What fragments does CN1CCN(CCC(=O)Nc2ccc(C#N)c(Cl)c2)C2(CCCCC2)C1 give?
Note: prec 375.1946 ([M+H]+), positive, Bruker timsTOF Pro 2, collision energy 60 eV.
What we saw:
85.0768[8],
91.0546[6],
93.0708[19],
95.0865[100],
96.0813[9],
124.1127[42],
126.1282[26],
138.1287[20],
151.0067[18],
152.1441[26],
179.0011[24],
181.1704[11]
